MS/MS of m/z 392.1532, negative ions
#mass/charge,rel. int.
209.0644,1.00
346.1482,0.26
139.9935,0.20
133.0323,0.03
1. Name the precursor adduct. [M+HCOO]-
2. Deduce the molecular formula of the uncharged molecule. C19H25NO3S
3. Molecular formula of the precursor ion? C20H26NO5S-
4. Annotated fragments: 346.1482 C19H24NO3S-; 209.0644 C11H13O2S-; 139.9935 C6H4O2S-; 133.0323 C5H9O2S-
5. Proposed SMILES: O=C(NCC1(C2CC2)CC1)c1ccc(S(=O)(=O)C2CCCC2)cc1
6. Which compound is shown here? N-({[1,1'-bi(cyclopropane)]-1-yl}methyl)-4-(cyclopentanesulfonyl)benzamide
7. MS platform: Bruker timsTOF Pro 2
8. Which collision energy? 40 eV
9. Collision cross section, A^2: 197.6
